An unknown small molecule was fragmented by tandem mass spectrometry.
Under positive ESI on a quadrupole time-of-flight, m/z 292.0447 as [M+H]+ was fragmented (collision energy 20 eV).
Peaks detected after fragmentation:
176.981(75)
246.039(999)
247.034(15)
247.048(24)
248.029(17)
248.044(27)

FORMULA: C11H11F2NO4S
SMILES: O=C(O)C1CCCN1S(=O)(=O)c1c(F)cccc1F
NAME: (2R)-1-(2,6-difluorobenzenesulfonyl)pyrrolidine-2-carboxylic acid
